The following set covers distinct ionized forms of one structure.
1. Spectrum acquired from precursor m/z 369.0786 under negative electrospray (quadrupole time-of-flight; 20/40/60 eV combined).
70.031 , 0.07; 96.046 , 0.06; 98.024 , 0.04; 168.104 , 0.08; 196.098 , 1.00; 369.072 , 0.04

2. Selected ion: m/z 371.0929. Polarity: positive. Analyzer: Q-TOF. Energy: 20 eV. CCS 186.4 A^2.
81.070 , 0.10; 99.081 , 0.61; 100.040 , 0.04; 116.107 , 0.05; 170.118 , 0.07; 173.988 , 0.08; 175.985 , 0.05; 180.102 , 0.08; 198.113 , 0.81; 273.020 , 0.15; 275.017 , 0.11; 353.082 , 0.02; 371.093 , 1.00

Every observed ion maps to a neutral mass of 370.0859 from 369.0786 as [M-H]-; 370.0856 from 371.0929 as [M+H]+.
{"formula": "C17H20Cl2N2O3", "fragments": "from the [M+H]+ precursor, 273.020 C11H11Cl2N2O2+; 198.113 C10H16NO3+; 173.988 C7H6Cl2N+; 99.081 C6H11O+; 81.070 C6H9+", "smiles": "CC(NC(=O)C1CC(=O)N(c2cc(Cl)cc(Cl)c2)C1)C1CCCO1"}
